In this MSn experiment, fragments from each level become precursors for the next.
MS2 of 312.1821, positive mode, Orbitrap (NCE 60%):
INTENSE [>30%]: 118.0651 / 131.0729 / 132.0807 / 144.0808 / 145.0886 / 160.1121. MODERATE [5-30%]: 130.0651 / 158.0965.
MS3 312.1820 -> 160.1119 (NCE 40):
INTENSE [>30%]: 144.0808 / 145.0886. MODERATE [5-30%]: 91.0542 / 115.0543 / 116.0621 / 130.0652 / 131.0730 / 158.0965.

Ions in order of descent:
C17H22N5O+ -(C6H8N4O)-> C11H14N+
Question: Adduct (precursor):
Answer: [M+H]+
Question: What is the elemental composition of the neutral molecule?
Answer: C17H21N5O
Question: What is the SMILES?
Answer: CN(C)c1ccc(C2(C(=O)N3CC(n4cncn4)C3)CC2)cc1
